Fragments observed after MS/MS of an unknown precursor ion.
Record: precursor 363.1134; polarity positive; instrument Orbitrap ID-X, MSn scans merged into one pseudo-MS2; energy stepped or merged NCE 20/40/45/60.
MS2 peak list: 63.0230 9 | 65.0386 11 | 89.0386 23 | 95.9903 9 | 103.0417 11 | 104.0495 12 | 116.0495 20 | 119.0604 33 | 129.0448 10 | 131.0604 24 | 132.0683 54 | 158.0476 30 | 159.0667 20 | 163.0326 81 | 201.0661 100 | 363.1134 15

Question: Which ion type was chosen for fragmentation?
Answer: [M+H]+
Question: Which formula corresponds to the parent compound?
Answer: C17H14N8S
Question: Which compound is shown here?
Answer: c-Met inhibitor 1
Question: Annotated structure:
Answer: Cn1cc(-c2ccc3nnc(Sc4ccc5nn(C)cc5c4)n3n2)cn1
